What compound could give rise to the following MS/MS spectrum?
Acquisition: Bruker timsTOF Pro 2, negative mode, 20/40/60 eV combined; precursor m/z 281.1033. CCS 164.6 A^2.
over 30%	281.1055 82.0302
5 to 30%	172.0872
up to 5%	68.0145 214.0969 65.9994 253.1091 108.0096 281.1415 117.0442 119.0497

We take [M-H]-, so the intact neutral weighs 281.1033 + 1.0073 = 282.1106 Da.
Against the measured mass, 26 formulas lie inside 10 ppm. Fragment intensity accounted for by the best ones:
C8H11FN10O +1.6 ppm, 100%
C15H14N4O2 -3.9 ppm, 100%
C7H16ClFN8O -4.9 ppm, 99%
C12H15FN4O3 -7.9 ppm, 100%
Tied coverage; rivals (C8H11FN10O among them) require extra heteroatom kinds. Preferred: C15H14N4O2, -3.9 ppm, RDBE 11.
Interpreting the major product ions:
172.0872 C10H10N3-, loss of C5H3NO2
82.0302 C4H4NO-, loss of C11H9N3O
68.0145 C3H2NO-, loss of C12H11N3O
Proposed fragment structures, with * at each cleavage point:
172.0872 *Nc1c(C)cnn1-c1ccccc1
82.0302 *Cc1ccon1
68.0145 *c1ccon1
Structure: c1ccc(-n2ncc(C)c2NC(=O)Cc2ccon2)cc1 (C15H14N4O2).
